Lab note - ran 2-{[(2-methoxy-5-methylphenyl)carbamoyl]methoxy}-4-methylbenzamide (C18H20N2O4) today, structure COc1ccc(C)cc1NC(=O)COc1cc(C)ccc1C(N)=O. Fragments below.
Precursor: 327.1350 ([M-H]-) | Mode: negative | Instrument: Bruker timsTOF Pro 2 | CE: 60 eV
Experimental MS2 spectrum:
90.034[7],105.035[67],106.043[10],107.051[94],121.052[7],132.046[100],150.056[25],195.070[6],210.092[28]
CCS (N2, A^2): 182.2
